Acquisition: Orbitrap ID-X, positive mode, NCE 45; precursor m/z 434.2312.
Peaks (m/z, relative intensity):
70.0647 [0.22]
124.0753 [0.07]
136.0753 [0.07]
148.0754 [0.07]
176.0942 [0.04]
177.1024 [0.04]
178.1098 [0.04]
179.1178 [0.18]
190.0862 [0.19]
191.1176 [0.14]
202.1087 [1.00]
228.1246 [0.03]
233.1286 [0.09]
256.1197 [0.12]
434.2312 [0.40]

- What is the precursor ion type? [M+H]+
- Determine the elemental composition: C23H27N7O2
- Functional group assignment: amide, phenol, aniline nitrogen, benzene ring, piperazine, pyrazole, pyrimidine
- Structure, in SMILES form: Oc1ccc(N2CCN(C(=O)C3CN(c4cc(-n5nc(C)cc5C)ncn4)C3)CC2)cc1
